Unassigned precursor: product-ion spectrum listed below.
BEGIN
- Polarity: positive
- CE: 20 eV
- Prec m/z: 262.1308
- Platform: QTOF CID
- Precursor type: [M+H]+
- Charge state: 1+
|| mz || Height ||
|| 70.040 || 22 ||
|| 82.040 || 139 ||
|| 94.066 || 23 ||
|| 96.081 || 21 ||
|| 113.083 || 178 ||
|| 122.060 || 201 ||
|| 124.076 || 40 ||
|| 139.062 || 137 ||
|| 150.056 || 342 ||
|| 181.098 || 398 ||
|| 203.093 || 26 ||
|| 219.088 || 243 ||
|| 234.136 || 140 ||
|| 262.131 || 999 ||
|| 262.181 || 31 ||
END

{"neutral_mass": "261.1226", "precursor_ion": "C12H16N5O2+", "fragments": "219.088 C10H11N4O2+, 181.098 C9H13N2O2+, 150.056 C8H8NO2+, 122.060 C7H8NO+, 113.083 C4H9N4+", "formula": "C12H15N5O2", "rdbe": "8", "groups": "amide", "smiles": "CN(Cc1nnc[nH]1)C(=O)c1onc2c1CCCC2"}
